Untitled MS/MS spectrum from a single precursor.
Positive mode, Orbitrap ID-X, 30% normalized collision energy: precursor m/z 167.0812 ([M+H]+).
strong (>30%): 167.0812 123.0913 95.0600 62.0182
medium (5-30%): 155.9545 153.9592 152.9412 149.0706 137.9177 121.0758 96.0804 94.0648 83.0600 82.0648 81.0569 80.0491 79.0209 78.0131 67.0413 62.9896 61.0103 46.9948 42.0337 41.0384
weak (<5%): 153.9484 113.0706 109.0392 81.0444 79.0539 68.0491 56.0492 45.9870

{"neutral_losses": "H2O (water) to 149.0706; CO2 (carbon dioxide) to 123.0913", "formula": "C8H10N2O2", "smiles": "C1CC1c1c(C(=O)O)cnn1C"}
